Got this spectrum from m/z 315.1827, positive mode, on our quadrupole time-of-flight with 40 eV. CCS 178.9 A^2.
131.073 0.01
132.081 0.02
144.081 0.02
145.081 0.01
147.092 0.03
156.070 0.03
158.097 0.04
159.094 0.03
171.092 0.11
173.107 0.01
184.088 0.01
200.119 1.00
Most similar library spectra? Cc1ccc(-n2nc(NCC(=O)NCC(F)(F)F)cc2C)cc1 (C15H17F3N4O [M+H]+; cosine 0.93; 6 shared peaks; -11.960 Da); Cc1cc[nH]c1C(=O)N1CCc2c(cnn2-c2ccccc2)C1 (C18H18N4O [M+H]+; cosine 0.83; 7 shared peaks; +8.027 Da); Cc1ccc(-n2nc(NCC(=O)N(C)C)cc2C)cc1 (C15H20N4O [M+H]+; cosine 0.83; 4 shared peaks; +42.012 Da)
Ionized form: [M+H]+
Composition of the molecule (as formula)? C17H22N4O2
Precursor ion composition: C17H23N4O2+
Fragment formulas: 200.119 C12H14N3+, 171.092 C11H11N2+, 156.070 C10H8N2+
Can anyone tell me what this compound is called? 2-{[5-methyl-1-(4-methylphenyl)-1H-pyrazol-3-yl]amino}-1-(morpholin-4-yl)ethan-1-one
What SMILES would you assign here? Cc1ccc(-n2nc(NCC(=O)N3CCOCC3)cc2C)cc1
